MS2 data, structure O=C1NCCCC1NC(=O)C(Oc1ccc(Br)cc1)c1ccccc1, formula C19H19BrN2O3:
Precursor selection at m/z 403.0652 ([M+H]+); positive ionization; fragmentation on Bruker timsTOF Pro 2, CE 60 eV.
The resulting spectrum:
tall (> 30 %): 70.0657, 106.0661, 203.1183
medium (5–30 %): 79.0546, 91.0546, 98.0607, 118.0428, 131.0871, 154.0786, 158.0969
short (≤ 5 %): 90.0461, 107.0504, 113.0716, 129.0712, 132.0889, 153.0709, 175.1239
